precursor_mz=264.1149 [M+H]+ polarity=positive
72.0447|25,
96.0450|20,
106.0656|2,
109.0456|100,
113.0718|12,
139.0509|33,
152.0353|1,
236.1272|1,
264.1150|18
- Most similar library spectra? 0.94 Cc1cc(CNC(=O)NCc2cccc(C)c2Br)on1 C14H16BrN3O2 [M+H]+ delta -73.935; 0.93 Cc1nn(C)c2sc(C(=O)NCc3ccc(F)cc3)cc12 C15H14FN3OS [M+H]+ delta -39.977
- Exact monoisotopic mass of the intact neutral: 263.1070
- So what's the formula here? C13H14FN3O2
- Which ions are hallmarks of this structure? 109.0456 = fluorobenzyl
- Top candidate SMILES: o1nc(C)cc1CNC(=O)NCc1ccc(F)cc1
- Instrument: Bruker timsTOF Pro 2
- Energy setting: 20 eV
- CCS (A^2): 159.2
